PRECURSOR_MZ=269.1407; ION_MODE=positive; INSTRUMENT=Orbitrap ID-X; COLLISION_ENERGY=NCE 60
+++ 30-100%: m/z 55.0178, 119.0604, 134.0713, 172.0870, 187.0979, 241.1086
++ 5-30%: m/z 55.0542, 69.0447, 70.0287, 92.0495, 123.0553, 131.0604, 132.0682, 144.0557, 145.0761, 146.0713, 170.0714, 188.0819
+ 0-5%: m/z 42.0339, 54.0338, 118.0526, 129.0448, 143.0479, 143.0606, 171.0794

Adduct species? [M+H]+. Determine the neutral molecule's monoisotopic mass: 268.1324. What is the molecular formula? C15H16N4O. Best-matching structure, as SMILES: c1ccc2c(c1)ncn2CCc1noc(C2CCC2)n1.
